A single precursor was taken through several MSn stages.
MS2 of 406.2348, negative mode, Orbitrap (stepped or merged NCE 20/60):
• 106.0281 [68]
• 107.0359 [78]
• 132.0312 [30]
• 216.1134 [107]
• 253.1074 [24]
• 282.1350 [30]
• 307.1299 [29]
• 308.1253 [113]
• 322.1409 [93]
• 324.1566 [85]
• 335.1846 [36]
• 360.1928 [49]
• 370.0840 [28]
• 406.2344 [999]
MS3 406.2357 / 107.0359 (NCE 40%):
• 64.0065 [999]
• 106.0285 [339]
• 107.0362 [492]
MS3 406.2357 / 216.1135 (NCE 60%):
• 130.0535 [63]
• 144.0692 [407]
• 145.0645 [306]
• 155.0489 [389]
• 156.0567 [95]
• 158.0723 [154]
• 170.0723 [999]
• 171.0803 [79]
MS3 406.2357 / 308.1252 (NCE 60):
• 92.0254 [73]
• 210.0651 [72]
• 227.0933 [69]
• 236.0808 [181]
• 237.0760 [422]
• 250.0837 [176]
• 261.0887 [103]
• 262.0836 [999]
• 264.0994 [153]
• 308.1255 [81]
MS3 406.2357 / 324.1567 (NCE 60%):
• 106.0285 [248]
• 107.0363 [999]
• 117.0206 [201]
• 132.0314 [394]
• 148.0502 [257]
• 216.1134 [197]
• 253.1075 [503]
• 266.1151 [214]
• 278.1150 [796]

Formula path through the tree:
C22H28N7O-, minus C7H14 gives C15H14N7O-
C22H28N7O-, minus C6H10 gives C16H18N7O-
{"adduct": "[M-H]-", "formula": "C22H29N7O", "smiles": "Cc1cc(N2CCOCC2)ccc1Nc1nc(NC2CCCCC2)c2[nH]cnc2n1"}
